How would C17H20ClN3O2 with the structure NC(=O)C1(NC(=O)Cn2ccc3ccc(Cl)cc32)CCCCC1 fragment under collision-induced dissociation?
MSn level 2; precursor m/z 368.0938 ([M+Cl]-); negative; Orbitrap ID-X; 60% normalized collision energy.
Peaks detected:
peaks = {
    41.998: 1.00,
    167.082: 0.85,
    141.103: 0.50,
    150.010: 0.47
}
